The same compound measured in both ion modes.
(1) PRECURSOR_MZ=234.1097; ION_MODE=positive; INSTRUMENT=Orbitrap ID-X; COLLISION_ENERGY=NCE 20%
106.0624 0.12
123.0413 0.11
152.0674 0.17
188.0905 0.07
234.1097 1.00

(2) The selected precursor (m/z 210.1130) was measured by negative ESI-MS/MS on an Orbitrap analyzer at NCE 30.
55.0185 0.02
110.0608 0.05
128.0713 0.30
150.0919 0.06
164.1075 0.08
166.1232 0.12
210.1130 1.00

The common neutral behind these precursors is 211.1205 from 234.1097 as [M+Na]+, 211.1203 from 210.1130 as [M-H]-.
Formula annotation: C11H17NO3. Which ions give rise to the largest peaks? from the [M-H]- precursor, 166.1232 C10H16NO-, 164.1075 C10H14NO-, 150.0919 C9H12NO-, 128.0713 C6H10NO2-, 110.0608 C6H8NO-. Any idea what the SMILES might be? CC1CC1C(=O)N1CCCCC1C(=O)O.
